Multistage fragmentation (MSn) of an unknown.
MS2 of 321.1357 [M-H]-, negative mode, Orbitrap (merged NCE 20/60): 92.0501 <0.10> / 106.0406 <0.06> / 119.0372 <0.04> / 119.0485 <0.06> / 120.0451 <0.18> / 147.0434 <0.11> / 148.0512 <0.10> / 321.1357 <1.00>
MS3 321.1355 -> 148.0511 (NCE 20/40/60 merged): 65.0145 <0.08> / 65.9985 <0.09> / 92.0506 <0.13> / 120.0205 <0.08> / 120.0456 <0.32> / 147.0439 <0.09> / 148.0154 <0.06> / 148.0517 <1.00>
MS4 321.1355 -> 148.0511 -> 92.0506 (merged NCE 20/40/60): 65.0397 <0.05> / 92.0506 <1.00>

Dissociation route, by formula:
C18H17N4O2- -(C11H11NO)-> C7H6N3O- -(CN2O)-> C6H6N-
Molecular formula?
C18H18N4O2
Translate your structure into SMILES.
Cc1cc2[nH]c(=O)c(C(=O)N3CCC(c4ccccc4)C3)cn2n1
